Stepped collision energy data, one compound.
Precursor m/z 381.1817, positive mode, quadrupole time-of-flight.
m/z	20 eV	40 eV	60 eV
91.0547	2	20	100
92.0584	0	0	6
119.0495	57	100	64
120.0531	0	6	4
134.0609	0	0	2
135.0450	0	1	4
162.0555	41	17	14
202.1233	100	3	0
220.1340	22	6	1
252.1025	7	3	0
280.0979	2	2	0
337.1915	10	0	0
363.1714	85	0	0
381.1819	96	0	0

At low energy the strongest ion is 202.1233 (C13H16NO+), but at high energy 91.0547 (C7H7+) outgrows it.
Question: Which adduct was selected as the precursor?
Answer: [M+H]+
Question: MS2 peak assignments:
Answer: 363.1714 C22H23N2O3+, 220.1340 C13H18NO2+, 202.1233 C13H16NO+, 162.0555 C9H8NO2+, 119.0495 C8H7O+, 91.0547 C7H7+
Question: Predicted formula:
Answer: C22H24N2O4
Question: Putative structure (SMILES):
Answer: O=C(OCc1cccc(C(=O)N2CCCCC2)c1)c1cc2c([nH]c1=O)CCC2
